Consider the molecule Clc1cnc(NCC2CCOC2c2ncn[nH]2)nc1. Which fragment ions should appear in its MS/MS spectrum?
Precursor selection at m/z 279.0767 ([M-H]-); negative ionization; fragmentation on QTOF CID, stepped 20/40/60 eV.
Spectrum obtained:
92.0243 10
96.0191 2
108.0561 13
118.0419 3
128.0025 100
279.0763 61
